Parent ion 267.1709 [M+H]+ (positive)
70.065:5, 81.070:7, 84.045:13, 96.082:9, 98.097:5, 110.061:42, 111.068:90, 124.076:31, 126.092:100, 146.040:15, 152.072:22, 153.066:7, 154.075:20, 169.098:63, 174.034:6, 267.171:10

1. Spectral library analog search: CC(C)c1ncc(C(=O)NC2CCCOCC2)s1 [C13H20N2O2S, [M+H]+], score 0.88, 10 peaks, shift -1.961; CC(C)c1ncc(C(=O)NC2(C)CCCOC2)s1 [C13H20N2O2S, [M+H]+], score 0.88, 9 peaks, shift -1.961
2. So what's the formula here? C14H22N2O3
3. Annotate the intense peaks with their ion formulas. 169.098 C8H13N2O2+; 154.075 C7H10N2O2+; 152.072 C8H10NO2+; 126.092 C7H12NO+; 124.076 C7H10NO+; 111.068 C6H9NO+; 110.061 C6H8NO+; 84.045 C4H6NO+
4. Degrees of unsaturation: 5
5. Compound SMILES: CCC1OCCC1NC(=O)c1oc(C(C)C)nc1C
6. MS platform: Bruker timsTOF Pro 2
7. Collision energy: 40 eV
8. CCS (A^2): 171.2
